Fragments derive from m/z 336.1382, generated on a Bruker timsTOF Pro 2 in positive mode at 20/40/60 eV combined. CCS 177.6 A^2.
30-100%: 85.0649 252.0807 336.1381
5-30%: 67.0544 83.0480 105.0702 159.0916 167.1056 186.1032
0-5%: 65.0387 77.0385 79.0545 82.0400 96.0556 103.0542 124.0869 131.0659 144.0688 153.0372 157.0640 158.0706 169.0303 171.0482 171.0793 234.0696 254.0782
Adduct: [M+H]+
Neutral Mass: 335.1304
Formula: C16H21N3O3S
Fragments: 252.0807 C11H14N3O2S+, 85.0649 C5H9O+, 83.0480 C5H7O+
Groups: sulfonamide; benzene ring; pyrazole
Smiles: CCc1cccc(S(=O)(=O)Nc2ccnn2C2CCCOC2)c1
Name: 3-ethyl-N-[1-(oxan-3-yl)-1H-pyrazol-5-yl]benzene-1-sulfonamide
